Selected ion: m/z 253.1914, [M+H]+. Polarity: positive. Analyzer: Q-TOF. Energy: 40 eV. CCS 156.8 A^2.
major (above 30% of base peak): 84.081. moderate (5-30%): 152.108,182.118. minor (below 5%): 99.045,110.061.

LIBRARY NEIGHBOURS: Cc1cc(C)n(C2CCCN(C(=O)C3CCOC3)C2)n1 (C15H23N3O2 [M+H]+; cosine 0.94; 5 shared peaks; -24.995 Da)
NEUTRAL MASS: 252.1838
FORMULA: C14H24N2O2
PRECURSOR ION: C14H25N2O2+
FRAGMENTS: 182.118 C10H16NO2+; 152.108 C9H14NO+; 99.045 C5H7O2+; 84.081 C5H10N+
NEUTRAL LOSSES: C4H9N (pyrrolidine) to 182.118
DIAGNOSTIC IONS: 84.081 = tetrahydropyridinium (piperidine type)
NAME: 1-(oxolane-3-carbonyl)-3-(pyrrolidin-1-yl)piperidine
SMILES: O=C(C1CCOC1)N1CCCC(N2CCCC2)C1
